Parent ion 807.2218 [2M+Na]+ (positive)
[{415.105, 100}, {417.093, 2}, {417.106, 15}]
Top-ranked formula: C17H20N4O5S
Can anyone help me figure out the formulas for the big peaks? 415.105 C17H20N4NaO5S+
Instrument: Bruker timsTOF Pro 2
Collision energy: 20 eV
Collision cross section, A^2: 286.4
